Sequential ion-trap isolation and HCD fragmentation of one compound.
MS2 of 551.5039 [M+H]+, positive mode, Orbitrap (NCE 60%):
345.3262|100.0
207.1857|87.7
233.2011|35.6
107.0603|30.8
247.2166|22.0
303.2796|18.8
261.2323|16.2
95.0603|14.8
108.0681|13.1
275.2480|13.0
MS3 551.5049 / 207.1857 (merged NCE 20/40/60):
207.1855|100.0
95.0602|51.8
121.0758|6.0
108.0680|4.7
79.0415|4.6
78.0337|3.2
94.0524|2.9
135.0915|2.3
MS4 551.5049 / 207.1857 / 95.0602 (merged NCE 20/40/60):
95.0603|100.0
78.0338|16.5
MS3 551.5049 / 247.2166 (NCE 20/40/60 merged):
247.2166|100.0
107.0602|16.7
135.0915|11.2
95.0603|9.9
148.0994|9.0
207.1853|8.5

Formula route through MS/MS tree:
C36H63N4+, minus C23H40N2 gives C13H23N2+, minus C8H16 gives C5H7N2+
C36H63N4+, minus C20H36N2 gives C16H27N2+
1. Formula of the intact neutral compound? C36H62N4
2. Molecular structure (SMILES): C(CCCCCCCCCn1ccc(=NCCCCCCCC)cc1)n1ccc(=NCCCCCCCC)cc1
3. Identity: Octenidine
